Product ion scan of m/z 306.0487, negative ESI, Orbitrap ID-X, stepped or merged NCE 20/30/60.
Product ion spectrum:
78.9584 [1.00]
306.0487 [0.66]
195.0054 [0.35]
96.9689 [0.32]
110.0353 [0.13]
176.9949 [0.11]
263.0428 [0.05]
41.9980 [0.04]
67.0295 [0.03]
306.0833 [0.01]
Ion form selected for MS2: [M-H]-
Which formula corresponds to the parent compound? C9H14N3O7P
Compound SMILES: Nc1ccn(C2CC(O)C(COP(=O)(O)O)O2)c(=O)n1
Proposed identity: [(2R,3S,5R)-3-hydroxy-5-(2-hydroxy-4-iminopyrimidin-1-yl)oxolan-2-yl]methyl dihydrogen phosphate
What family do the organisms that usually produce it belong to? Enterobacteriaceae
